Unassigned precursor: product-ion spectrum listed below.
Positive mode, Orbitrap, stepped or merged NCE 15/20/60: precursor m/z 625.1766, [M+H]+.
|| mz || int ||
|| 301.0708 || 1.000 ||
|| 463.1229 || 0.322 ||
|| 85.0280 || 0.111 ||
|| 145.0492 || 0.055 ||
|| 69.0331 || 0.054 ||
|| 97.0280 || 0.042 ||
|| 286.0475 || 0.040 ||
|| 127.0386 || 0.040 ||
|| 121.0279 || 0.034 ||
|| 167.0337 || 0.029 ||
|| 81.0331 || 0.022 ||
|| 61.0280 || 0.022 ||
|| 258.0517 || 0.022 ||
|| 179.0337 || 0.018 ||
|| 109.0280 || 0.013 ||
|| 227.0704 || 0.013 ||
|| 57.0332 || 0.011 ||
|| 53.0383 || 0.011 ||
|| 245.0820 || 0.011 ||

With [M+H]+ as the ion type, we get M = 625.1766 - 1.0073 = 624.1693.
Mass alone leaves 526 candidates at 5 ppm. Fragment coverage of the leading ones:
C23H29N8O11P 0.0 ppm, 100%
C31H35Cl2FO8 0.0 ppm, 100%
C28H32O16 +0.5 ppm, 99%
Fragment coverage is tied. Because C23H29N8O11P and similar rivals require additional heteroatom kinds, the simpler C28H32O16 is chosen (+0.5 ppm; RDBE 13).
Formulas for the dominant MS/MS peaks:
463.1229 C22H23O11+, loss of an anhydrohexose (C6H10O5)
301.0708 C16H13O6+, loss of C12H20O10
145.0492 C6H9O4+, loss of C22H24O12
127.0386 C6H7O3+, loss of C22H26O13
121.0279 C7H5O2+, loss of C21H28O14
97.0280 C5H5O2+, loss of C23H28O14
85.0280 C4H5O2+, loss of C24H28O14
69.0331 C4H5O+, loss of C24H28O15
To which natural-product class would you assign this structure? Shikimates and Phenylpropanoids / Flavonoids / Flavonols
Family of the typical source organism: Fabaceae
Name: Complanatuside; Formula: C28H32O16; SMILES: COc1cc(O)c2c(=O)c(OC3OC(CO)C(O)C(O)C3O)c(-c3ccc(OC4OC(CO)C(O)C(O)C4O)cc3)oc2c1
